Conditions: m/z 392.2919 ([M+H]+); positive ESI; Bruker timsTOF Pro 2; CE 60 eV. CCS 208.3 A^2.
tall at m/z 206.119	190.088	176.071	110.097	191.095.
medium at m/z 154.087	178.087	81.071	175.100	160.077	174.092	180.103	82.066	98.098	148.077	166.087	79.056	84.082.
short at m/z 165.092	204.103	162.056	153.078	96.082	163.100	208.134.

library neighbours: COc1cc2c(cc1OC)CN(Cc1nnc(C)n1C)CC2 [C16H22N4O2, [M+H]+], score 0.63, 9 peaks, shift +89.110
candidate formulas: C22H37N3O3 (+2.9 ppm), C20H39F2N3S (+3.4 ppm), C20H34FN7 (-3.4 ppm), C17H35F2N7O (-6.4 ppm), C20H36F3N3O (+9.1 ppm); 18 CHNOPSFCl formulas within 10 ppm
formula: C22H37N3O3
fragments: 206.119 C12H16NO2+; 191.095 C11H13NO2+; 190.088 C11H12NO2+; 176.071 C10H10NO2+; 110.097 C7H12N+
groups: amide, methoxy, tertiary amine, aniline nitrogen, benzene ring, piperidine
smiles: c1(OC)cc(NC2CCN(C(C)C(=O)N(C(C)C)C(C)C)CC2)cc(OC)c1
